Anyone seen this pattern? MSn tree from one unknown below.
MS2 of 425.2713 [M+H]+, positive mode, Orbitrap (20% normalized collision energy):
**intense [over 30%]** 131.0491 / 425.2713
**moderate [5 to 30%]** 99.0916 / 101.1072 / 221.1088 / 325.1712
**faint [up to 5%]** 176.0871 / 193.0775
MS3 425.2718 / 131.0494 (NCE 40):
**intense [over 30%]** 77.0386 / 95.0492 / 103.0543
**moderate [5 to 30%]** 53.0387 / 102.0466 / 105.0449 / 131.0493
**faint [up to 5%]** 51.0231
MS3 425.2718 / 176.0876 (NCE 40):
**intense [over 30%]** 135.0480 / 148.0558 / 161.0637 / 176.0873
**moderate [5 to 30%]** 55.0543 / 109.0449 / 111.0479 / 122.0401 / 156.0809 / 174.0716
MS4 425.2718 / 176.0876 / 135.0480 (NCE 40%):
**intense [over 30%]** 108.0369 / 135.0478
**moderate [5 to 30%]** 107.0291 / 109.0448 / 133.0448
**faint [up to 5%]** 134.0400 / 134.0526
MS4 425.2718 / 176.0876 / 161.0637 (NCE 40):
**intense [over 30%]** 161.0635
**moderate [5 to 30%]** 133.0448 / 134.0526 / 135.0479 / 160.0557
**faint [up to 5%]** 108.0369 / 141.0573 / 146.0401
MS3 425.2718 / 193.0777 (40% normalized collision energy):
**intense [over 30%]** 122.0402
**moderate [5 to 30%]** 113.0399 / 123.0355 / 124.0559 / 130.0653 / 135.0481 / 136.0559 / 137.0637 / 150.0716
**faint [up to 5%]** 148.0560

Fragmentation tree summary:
C25H34FN4O+, minus C16H27FN4 gives C9H7O+
C25H34FN4O+, minus C14H23N3O gives C11H11FN+, minus C3H5 gives C8H6FN+
C25H34FN4O+, minus C14H23N3O gives C11H11FN+, minus CH3 gives C10H8FN+
C25H34FN4O+, minus C15H24N2 gives C10H10FN2O+
1. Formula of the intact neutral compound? C25H33FN4O
2. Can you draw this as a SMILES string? CC1CN(Cc2ccc(CC(=O)N3CCC(Nc4cccc(F)c4)CC3)cc2)CCN1
3. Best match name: Camicinal
